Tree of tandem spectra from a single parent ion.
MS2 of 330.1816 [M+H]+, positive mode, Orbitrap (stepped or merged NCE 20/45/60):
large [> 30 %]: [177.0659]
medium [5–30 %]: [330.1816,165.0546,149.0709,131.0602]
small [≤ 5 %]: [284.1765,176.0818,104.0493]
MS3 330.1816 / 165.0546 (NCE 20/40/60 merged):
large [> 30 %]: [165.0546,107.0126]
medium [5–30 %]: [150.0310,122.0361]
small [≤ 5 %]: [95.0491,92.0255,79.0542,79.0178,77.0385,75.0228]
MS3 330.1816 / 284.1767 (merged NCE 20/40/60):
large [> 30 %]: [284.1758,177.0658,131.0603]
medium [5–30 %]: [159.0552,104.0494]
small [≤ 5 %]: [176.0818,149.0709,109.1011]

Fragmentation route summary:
C18H24N3O3+, minus C9H15N3 gives C9H9O3+
C18H24N3O3+, minus CH2O2 gives C17H22N3O+
- Determine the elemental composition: C18H23N3O3
- Can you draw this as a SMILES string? Cc1cccc2nc(C(=O)N3CCCC(C(C)(C)C(=O)O)C3)cn12
